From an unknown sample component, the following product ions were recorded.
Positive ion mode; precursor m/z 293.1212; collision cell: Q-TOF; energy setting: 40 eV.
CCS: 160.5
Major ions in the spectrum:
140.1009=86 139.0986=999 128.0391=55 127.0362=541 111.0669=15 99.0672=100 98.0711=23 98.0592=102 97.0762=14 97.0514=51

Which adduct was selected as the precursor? [M+H]+. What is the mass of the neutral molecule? 292.1136. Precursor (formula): C14H15F2N4O+. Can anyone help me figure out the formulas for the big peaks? 127.0362 C7H5F2+; 99.0672 C3H7N4+; 97.0514 C3H5N4+. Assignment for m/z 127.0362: C7H5F2+. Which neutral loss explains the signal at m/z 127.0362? C7H10N4O. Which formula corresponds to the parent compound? C14H14F2N4O. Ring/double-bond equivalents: 9. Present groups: amide; benzene ring; aryl fluoride. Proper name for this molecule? N-(4-cyclopropyl-5-methyl-4H-1,2,4-triazol-3-yl)-2-(2,4-difluorophenyl)acetamide. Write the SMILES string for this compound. Fc1ccc(CC(=O)Nc2nnc(C)n2C2CC2)c(F)c1.
